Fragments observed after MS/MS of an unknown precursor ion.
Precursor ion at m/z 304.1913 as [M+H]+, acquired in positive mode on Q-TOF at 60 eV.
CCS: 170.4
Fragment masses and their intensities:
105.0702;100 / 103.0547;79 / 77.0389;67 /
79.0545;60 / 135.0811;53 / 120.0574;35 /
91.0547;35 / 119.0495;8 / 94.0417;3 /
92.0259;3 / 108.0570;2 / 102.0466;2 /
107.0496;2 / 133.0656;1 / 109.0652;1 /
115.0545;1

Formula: C18H25NO3. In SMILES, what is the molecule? COc1ccc(CCN2C(C(=O)O)CC3CCCCC32)cc1.
